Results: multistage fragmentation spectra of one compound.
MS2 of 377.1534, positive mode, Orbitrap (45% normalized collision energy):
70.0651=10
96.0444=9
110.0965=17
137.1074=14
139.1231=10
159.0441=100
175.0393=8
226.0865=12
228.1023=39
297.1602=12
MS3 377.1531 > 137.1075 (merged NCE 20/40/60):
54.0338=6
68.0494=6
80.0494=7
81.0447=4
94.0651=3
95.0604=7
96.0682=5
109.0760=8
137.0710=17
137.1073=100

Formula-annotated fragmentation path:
C19H25N2O4S+ -(C11H12O4S)-> C8H13N2+
{"adduct": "[M+H]+", "formula": "C19H24N2O4S", "smiles": "C1C(N2CCCC2)CCN1C(=O)c1oc2ccccc2c1CS(C)(=O)=O"}
